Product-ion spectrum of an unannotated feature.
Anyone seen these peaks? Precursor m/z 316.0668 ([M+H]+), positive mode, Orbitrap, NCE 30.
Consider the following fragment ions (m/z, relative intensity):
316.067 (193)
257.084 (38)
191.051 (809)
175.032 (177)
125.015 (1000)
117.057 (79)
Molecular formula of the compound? C16H14ClN3S
Structure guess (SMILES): Nn1cc(-c2ccccc2)nc1SCc1ccccc1Cl
